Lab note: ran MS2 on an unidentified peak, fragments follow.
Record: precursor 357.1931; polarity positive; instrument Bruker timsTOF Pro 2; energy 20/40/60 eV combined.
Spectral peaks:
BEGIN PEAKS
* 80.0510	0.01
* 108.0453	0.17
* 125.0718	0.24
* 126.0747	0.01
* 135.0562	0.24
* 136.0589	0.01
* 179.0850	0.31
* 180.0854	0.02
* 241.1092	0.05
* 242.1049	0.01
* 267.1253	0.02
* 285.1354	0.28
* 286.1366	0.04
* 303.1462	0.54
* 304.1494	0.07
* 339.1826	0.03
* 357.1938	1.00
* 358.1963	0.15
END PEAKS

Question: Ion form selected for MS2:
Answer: [M+H]+
Question: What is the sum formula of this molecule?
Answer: C19H24N4O3
Question: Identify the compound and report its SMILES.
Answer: CC1Cc2c(C(=O)NCc3cc(OC4CCC4)ccn3)n[nH]c2C(C)O1
